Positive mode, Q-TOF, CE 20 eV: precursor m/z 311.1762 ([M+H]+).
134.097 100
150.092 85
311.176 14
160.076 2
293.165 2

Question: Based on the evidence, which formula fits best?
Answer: C19H22N2O2
Question: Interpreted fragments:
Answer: 150.092 C9H12NO+, 134.097 C9H12N+
Question: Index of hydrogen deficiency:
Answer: 10
Question: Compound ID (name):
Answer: 2-[(2,6-dimethylphenyl)amino]-1-(8-hydroxy-1,2,3,4-tetrahydroquinolin-1-yl)ethan-1-one
Question: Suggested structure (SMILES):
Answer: c1(C)cccc(C)c1NCC(=O)N1CCCc2cccc(O)c21
